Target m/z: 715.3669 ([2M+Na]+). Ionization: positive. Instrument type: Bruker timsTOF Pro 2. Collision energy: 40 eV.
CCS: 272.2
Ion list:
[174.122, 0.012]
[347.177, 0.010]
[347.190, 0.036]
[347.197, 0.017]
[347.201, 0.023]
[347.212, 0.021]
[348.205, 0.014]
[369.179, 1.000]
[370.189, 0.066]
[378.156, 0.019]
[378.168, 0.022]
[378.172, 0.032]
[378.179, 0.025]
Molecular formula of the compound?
C19H26N2O4
Molecular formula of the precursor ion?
C38H52N4NaO8+
